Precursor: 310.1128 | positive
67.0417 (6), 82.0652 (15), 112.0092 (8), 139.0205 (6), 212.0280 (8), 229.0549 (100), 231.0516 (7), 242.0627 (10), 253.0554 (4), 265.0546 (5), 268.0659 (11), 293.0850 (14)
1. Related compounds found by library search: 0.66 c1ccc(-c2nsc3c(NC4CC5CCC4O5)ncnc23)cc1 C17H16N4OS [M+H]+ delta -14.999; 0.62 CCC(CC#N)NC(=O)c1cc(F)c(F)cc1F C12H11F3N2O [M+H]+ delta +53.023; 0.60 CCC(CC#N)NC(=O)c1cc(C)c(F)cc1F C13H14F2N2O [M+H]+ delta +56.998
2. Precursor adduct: [M+H]+
3. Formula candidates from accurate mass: C13H16FN5OS (-1.4 ppm), C16H15N5S (+2.3 ppm), C8H16F5N5S (+2.8 ppm), C15H17ClFN3O (+3.6 ppm); 40 CHNOPSFCl formulas within 10 ppm
4. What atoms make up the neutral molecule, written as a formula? C16H15N5S
5. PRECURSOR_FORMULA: C16H16N5S+
6. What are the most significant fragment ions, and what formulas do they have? 293.0850 C16H13N4S+; 268.0659 C13H10N5S+; 242.0627 C12H10N4S+; 229.0549 C11H9N4S+; 82.0652 C5H8N+
7. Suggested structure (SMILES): NC12CC1CN(c1ncnc3c(-c4ccccc4)nsc13)C2
8. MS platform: Bruker timsTOF Pro 2
9. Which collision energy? 40 eV
10. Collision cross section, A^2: 171.3
